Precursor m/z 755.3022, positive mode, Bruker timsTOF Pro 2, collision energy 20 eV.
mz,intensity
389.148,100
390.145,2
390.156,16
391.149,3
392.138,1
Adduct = [2M+Na]+
Neutral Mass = 366.1580
Formula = C21H22N2O4
Fragments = 389.148 C21H22N2NaO4+
